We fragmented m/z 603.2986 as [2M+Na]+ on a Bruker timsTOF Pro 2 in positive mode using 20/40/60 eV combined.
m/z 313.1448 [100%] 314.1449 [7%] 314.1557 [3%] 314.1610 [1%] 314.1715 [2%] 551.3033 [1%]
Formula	C15H19FN4O
Rdbe	8
